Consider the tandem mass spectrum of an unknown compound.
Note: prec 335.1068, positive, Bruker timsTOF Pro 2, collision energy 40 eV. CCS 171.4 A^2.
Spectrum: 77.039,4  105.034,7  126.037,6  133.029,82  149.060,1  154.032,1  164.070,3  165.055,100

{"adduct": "[M+H]+", "neutral_mass": "334.0987", "formula": "C16H18N2O4S", "rdbe": "9", "smiles": "CCc1nc(CC(=O)NCc2ccc(OC)c(C(=O)O)c2)cs1"}
